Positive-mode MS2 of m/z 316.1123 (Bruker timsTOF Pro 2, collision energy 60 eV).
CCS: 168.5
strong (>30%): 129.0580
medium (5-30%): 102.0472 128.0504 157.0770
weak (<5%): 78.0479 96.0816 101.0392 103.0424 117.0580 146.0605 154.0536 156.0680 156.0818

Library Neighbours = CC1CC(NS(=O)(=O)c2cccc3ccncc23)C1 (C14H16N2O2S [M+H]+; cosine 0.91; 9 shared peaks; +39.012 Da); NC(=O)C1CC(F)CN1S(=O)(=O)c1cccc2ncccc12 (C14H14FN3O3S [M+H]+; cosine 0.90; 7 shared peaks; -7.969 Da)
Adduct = [M+H]+
Candidate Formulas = C16H17N3O2S (+2.8 ppm), C8H21N5O4S2 (+4.8 ppm), C11H18ClN7S (+5.5 ppm), C12H23ClFNO3S (-6.7 ppm); 49 CHNOPSFCl formulas within 10 ppm
Formula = C16H17N3O2S
Smiles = CN(C1(C#N)CCCC1)S(=O)(=O)c1cccc2ncccc12
Name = N-(1-cyanocyclopentyl)-N-methylquinoline-5-sulfonamide
